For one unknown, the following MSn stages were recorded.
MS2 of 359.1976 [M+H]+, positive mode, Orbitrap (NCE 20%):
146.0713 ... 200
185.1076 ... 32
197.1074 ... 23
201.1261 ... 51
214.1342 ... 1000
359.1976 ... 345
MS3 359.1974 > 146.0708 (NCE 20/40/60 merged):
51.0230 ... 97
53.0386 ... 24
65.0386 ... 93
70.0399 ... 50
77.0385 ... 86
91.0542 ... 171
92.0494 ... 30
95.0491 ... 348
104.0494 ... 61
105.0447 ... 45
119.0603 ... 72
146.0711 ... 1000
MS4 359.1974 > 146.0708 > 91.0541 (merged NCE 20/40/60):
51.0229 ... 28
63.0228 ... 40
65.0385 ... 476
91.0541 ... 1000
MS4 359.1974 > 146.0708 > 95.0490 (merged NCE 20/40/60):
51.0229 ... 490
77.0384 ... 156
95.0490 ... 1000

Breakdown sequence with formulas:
C21H23N6+ -(C13H15N3)-> C8H8N3+ -(CHN3)-> C7H7+
- Which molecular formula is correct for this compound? C21H22N6
- Structure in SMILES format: CCc1c(NCc2ncnn2-c2ccccc2)cnn1-c1ccccc1C
